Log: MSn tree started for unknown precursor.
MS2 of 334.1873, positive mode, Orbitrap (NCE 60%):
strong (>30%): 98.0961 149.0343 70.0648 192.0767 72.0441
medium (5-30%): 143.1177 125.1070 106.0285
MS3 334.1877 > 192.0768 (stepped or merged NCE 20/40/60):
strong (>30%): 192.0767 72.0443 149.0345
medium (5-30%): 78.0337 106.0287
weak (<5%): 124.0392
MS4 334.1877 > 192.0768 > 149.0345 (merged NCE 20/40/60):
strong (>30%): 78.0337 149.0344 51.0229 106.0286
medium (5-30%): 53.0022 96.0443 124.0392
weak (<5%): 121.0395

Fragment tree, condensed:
C16H24N5O3+ -(C7H14N2O)-> C9H10N3O2+ -(C2H5N)-> C7H5N2O2+
{"adduct": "[M+H]+", "formula": "C16H23N5O3", "smiles": "CCN1CCCC(NC(=O)Nc2ccc(C(=O)N(C)C)cn2)C1=O"}
